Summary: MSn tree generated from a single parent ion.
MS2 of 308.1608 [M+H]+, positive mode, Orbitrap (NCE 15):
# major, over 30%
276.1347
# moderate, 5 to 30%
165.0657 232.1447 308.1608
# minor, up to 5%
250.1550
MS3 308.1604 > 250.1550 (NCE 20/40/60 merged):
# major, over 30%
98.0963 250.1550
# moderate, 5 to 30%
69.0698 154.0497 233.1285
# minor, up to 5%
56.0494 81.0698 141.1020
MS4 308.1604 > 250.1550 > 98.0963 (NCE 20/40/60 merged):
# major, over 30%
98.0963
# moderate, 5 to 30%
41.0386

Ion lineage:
C15H22N3O4+ -(C2H2O2)-> C13H20N3O2+ -(C7H8N2O2)-> C6H12N+
1. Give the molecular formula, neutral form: C15H21N3O4
2. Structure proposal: COC(=O)N1CCC(CNC(=O)c2cc(C3CC3)on2)CC1
